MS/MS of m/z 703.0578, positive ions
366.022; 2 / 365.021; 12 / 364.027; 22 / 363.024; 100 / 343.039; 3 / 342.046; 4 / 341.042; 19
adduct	[2M+Na]+
neutral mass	340.0352
formula	C14H13FN2O3S2
instrument	Bruker timsTOF Pro 2
collision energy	40 eV
ccs	247.6
